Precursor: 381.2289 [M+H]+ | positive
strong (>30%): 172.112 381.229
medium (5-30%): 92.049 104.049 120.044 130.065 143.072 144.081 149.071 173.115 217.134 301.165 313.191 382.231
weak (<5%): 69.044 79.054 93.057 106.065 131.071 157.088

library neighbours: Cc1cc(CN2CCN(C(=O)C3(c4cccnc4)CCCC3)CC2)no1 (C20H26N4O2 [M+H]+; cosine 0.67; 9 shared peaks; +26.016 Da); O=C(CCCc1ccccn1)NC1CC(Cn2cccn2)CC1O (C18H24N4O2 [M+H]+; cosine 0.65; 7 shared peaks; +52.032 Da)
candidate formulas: C22H28N4O2 (+1.0 ppm), C22H36OS2 (+2.3 ppm), C19H38ClO3P (-8.1 ppm); 43 CHNOPSFCl formulas within 10 ppm
formula: C22H28N4O2
rdbe: 11
groups: amide, alcohol, pyridine, imidazole
smiles: O=C(NC1CC(Cn2ccnc2)CC1O)C1(c2cccnc2)CC2(CCC2)C1
instrument: Bruker timsTOF Pro 2
collision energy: stepped 20/40/60 eV
ccs: 190.8
